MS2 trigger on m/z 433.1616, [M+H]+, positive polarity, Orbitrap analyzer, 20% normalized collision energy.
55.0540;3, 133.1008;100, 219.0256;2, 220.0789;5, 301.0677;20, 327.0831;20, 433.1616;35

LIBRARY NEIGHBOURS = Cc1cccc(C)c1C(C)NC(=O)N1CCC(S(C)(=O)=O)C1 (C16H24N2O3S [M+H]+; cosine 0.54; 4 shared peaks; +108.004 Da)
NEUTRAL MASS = 432.1541
CANDIDATE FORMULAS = C22H28N2O3S2 (+0.4 ppm), C25H19F3N4 (-4.3 ppm), C13H26ClF5N4O4 (-4.5 ppm); 108 CHNOPSFCl formulas within 5 ppm
FORMULA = C22H28N2O3S2
PRECURSOR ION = C22H29N2O3S2+
GROUPS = amide; sulfonamide; benzene ring; thiophene
NAME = 5-CYCLOBUTANECARBONYL-N-[1-(4-ETHYLPHENYL)ETHYL]-4H,5H,6H,7H-THIENO[3,2-C]PYRIDINE-2-SULFONAMIDE
SMILES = CCc1ccc(C(C)NS(=O)(=O)c2cc3c(s2)CCN(C(=O)C2CCC2)C3)cc1
